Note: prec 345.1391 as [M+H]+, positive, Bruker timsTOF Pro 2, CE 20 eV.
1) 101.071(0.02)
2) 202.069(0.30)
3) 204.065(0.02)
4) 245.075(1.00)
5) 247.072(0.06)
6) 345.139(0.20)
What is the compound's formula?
C17H20N4O2S
What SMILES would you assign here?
c1cccc(CCc2nc(CNC(=O)N3CCNC(=O)C3)cs2)c1
Give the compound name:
3-oxo-N-{[2-(2-phenylethyl)-1,3-thiazol-4-yl]methyl}piperazine-1-carboxamide
